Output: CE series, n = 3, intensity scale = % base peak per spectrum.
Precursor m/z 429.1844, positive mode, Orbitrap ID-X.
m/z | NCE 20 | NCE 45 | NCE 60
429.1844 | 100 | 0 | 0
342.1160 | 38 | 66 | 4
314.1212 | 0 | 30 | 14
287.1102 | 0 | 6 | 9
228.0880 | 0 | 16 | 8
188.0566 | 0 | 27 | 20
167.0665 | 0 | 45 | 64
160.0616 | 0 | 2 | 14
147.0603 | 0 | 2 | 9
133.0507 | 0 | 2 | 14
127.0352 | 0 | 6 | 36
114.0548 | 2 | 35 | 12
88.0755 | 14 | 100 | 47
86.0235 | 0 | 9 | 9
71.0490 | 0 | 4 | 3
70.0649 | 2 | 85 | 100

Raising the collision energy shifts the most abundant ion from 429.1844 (C21H23F2N6O2+) to 70.0649 (C4H8N+).
- Name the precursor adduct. [M+H]+
- Fragment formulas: 342.1160 C17H14F2N5O+, 314.1212 C16H14F2N5+, 228.0880 C11H10N5O+, 188.0566 C8H6N5O+, 167.0665 C10H9F2+, 160.0616 C7H6N5+, 133.0507 C6H5N4+, 127.0352 C7H5F2+
- Determine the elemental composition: C21H22F2N6O2
- Suggested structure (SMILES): c1(NC(=O)N2CCC(O)C2)cnn2ccc(N3CCCC3c3cc(F)ccc3F)nc12
- Which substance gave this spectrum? Larotrectinib
